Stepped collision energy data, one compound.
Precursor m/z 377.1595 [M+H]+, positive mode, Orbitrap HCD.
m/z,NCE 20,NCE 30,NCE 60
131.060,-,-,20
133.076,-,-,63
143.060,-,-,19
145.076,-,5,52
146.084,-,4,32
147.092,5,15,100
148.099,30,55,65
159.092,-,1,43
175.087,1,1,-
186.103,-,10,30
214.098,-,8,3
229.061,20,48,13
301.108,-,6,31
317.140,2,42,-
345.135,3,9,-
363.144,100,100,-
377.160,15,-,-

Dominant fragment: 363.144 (C20H19N4O3+) at low energy, 147.092 (C9H11N2+) at high energy.
Annotated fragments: 363.144 C20H19N4O3+; 317.140 C19H17N4O+; 301.108 C18H13N4O+; 229.061 C12H9N2O3+; 186.103 C11H12N3+; 159.092 C10H11N2+; 148.099 C9H12N2+; 147.092 C9H11N2+. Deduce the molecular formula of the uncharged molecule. C21H20N4O3. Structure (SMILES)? COC(=O)c1cc(C(=O)N2CCN(C)c3ccccc32)n(-c2ccccc2)n1.
